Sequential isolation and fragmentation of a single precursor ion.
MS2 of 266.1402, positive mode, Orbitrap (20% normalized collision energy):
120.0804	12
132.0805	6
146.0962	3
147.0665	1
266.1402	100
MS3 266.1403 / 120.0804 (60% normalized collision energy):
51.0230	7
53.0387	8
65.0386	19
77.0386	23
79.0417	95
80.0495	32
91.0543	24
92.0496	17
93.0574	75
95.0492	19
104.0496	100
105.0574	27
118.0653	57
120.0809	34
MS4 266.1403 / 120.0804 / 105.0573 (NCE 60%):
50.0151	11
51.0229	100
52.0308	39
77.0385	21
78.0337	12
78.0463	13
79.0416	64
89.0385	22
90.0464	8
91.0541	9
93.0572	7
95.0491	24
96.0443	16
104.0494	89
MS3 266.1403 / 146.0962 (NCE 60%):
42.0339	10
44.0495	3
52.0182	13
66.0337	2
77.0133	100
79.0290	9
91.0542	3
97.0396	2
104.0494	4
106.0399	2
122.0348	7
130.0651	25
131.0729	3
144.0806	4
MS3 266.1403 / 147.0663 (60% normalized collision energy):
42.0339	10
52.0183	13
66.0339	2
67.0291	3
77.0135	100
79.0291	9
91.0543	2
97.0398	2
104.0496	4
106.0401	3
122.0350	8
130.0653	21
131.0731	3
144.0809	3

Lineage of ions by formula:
C15H16N5+, minus C7H6N4 gives C8H10N+, minus CH3 gives C7H7N+
C15H16N5+, minus C5H4N4 gives C10H12N+
C15H16N5+, minus C8H9N gives C7H7N4+
Question: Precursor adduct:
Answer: [M+H]+
Question: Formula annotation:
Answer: C15H15N5
Question: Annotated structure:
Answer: N#Cc1cncc(N2CCCC(c3ccncc3)C2)n1
